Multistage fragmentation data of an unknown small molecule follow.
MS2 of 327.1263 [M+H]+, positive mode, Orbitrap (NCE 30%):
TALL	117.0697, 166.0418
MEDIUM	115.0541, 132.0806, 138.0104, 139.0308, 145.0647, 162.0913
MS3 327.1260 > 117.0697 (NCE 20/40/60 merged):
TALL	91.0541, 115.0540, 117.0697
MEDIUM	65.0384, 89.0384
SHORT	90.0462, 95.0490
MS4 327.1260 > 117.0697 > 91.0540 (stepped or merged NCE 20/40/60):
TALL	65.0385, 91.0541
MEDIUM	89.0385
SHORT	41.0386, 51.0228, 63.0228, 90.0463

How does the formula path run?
C19H20ClN2O+ -(C10H11ClN2O)-> C9H9+ -(C2H2)-> C7H7+
Based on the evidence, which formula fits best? C19H19ClN2O
Structure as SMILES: CCC(=NNC(=O)C1CC1c1ccccc1)c1cccc(Cl)c1
